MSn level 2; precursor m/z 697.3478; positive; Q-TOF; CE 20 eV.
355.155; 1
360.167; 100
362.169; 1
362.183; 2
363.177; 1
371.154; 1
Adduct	[2M+Na]+
Formula	C20H23N3O2
Precursor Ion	C40H46N6NaO4+
